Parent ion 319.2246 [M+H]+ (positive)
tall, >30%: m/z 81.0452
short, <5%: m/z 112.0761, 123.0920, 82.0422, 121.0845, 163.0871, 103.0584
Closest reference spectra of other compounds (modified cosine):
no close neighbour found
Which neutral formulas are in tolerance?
C16H26N6O (+1.6 ppm), C13H27FN6O2 (-2.0 ppm), C15H30N2O5 (+5.8 ppm), C13H30N6OS (-9.0 ppm); 13 CHNOPSFCl formulas within 10 ppm
Empirical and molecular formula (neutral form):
C16H26N6O
Structural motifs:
alcohol; tertiary amine; piperidine; imidazole
2D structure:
CC(C)n1cncc1CN1CCCC(O)(Cc2nncn2C)C1
MS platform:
Bruker timsTOF Pro 2
CE:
60 eV
Collision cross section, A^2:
255.3
